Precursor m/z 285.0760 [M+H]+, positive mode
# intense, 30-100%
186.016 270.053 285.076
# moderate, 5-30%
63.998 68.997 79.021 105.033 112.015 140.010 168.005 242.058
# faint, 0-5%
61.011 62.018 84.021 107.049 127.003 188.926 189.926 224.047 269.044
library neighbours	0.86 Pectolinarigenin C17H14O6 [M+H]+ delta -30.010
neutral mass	284.0685
candidate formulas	C16H12O5 (+0.9 ppm), C9H18ClN2O4P (-1.9 ppm), C8H16N2O7S (+3.2 ppm), C9H15ClF2N4S (+4.7 ppm); 21 CHNOPSFCl formulas within 5 ppm
formula	C16H12O5
fragments	270.053 C15H10O5+; 242.058 C14H10O4+
np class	Shikimates and Phenylpropanoids > Flavonoids > Flavones
smiles	COc1c(O)cc2oc(-c3ccccc3)cc(=O)c2c1O
name	Oroxylin A
main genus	Scutellaria
instrument	Orbitrap ID-X
collision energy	merged NCE 20/45/60
